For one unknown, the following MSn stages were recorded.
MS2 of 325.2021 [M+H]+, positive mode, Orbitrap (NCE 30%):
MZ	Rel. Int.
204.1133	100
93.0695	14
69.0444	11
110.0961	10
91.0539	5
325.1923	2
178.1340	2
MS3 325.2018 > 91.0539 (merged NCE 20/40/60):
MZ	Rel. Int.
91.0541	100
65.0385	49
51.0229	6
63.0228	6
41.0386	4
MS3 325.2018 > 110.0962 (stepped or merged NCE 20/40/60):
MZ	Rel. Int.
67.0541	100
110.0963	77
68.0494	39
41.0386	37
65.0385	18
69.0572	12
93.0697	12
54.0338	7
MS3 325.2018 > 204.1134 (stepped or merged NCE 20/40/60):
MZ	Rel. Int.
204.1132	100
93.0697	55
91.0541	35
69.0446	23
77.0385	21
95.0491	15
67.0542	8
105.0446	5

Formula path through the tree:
C19H25N4O+ -(C12H18N4O)-> C7H7+
C19H25N4O+ -(C12H13N3O)-> C7H12N+
C19H25N4O+ -(C8H11N)-> C11H14N3O+
- Deduce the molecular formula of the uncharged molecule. C19H24N4O
- Annotated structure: Cc1ccc(NC(=O)N2C3CCC2CC(n2cccn2)C3)cc1C
